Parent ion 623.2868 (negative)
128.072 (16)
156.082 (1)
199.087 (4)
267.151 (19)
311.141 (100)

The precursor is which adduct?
[2M-H]-
Proposed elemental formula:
C18H20N2O3
Fragment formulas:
311.141 C18H19N2O3-; 267.151 C17H19N2O-; 199.087 C12H11N2O-; 128.072 C6H10NO2-
Degree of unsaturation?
10
Compound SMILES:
CC1CN(C(=O)CCc2ccnc3ccccc23)CC1C(=O)O
Identified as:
rac-(3R,4R)-4-methyl-1-[3-(quinolin-4-yl)propanoyl]pyrrolidine-3-carboxylic acid
MS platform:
Bruker timsTOF Pro 2
CE:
40 eV
CCS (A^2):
247.5
